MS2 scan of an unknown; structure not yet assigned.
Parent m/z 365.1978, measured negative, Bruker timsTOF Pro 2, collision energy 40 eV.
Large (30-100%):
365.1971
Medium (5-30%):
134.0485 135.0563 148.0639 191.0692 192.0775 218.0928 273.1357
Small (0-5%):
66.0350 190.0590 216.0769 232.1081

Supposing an [M-H]- ion, M works out to 365.1978 + 1.0073 = 366.2051 Da.
Elemental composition C21H26N4O2 (-1.4 ppm, RDBE 11), picked from 39 formulas within 10 ppm.
Fragment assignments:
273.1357 C14H17N4O2-, loss of toluene (C7H8)
218.0928 C11H12N3O2-, loss of C10H13N
192.0775 C9H10N3O2-, loss of C12H15N
135.0563 C7H7N2O-, loss of C14H18N2O
134.0485 C7H6N2O-, loss of C14H19N2O
Observed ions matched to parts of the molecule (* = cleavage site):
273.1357 *N1CCC(N(C)C(=O)c2cc(=O)[nH]c(C3CC3)n2)CC1
192.0775 *N(C)C(=O)c1cc(=O)[nH]c(C2CC2)n1
135.0563 *c1cc(=O)[nH]c(C2CC2)n1
134.0485 *c1cc(=O)[nH]c(C2CC2)n1
It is N-(1-benzylpiperidin-4-yl)-2-cyclopropyl-N-methyl-6-oxo-1,6-dihydropyrimidine-4-carboxamide, C21H26N4O2; SMILES string CN(C(=O)c1cc(=O)[nH]c(C2CC2)n1)C1CCN(Cc2ccccc2)CC1.
